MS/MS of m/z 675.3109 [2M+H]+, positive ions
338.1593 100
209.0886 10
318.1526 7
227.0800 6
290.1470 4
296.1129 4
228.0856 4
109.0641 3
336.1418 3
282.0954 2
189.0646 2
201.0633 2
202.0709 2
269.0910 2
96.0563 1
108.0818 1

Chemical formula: C16H18F3N5
Structure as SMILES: FC(F)(F)c1cccc(N2CCC(c3nncn3C3CC3)CC2)n1
Instrument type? Bruker timsTOF Pro 2
Collision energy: 60 eV
CCS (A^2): 236.1
